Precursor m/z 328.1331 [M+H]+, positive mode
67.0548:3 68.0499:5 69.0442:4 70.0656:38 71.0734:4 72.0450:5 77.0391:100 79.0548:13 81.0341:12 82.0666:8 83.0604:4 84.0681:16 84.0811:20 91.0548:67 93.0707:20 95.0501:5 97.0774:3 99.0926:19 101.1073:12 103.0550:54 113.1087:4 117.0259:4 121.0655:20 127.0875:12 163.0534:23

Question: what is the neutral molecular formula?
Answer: C14H21N3O4S
Question: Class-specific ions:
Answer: 70.0656 = pyrrolinium (proline/pyrrolidine immonium)
Question: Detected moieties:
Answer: lactam, sulfonamide, piperazine, pyrrolidine, furan
Question: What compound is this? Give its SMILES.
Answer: o1cccc1C1CCCN1S(=O)(=O)N1CCNC(=O)C1CC
Question: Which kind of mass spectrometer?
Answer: Bruker timsTOF Pro 2
Question: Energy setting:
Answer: 60 eV
Question: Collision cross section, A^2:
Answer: 163.4
